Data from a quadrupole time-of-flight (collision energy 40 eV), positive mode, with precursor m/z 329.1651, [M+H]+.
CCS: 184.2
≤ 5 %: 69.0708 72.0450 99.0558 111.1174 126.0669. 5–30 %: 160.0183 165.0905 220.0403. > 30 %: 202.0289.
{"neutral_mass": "328.1569", "precursor_ion": "C14H25N4O3S+", "fragments": "72.0450 C3H6NO+; 69.0708 C5H9+", "formula": "C14H24N4O3S", "groups": "amide, sulfonamide, pyrazole", "smiles": "CC(C1CCCCC1)N(C)C(=O)Cn1cc(S(N)(=O)=O)cn1"}
